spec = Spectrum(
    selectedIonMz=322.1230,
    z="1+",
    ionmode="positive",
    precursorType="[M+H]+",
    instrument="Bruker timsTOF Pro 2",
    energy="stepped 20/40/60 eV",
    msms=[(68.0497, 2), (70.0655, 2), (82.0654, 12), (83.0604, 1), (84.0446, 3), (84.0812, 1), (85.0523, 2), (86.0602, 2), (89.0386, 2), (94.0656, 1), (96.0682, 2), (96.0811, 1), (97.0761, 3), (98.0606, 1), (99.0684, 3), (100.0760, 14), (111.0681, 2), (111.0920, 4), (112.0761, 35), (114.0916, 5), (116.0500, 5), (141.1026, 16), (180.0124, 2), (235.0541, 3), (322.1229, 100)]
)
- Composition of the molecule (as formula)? C15H19N3O3S
- Structure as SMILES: Cc1cccc(S(=O)(=O)N2CC3OCCN(C)C3C2)c1C#N
